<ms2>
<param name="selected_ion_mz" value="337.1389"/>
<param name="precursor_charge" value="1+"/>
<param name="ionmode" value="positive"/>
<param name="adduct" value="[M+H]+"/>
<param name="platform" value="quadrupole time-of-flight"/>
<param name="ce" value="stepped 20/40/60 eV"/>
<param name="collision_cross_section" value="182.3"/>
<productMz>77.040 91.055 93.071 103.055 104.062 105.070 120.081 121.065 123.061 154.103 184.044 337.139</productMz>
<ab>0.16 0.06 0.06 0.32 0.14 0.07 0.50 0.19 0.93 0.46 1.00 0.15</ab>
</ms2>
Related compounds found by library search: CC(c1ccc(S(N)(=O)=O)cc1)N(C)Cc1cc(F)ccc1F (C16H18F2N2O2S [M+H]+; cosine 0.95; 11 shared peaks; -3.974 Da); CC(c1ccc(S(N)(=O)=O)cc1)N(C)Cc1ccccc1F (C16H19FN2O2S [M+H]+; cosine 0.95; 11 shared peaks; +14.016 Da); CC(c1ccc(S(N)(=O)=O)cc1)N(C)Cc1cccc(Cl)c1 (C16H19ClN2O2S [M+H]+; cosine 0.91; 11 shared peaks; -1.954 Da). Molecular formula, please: C17H21FN2O2S. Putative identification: 4-(1-{[(5-fluoro-2-methylphenyl)methyl](methyl)amino}ethyl)benzene-1-sulfonamide. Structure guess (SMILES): Cc1ccc(F)cc1CN(C)C(C)c1ccc(S(N)(=O)=O)cc1.
